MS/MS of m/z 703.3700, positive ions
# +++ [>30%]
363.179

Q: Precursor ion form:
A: [2M+Na]+
Q: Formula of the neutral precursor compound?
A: C19H24N4O2
Q: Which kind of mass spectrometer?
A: Bruker timsTOF Pro 2
Q: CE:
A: 20 eV
Q: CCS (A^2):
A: 271.0
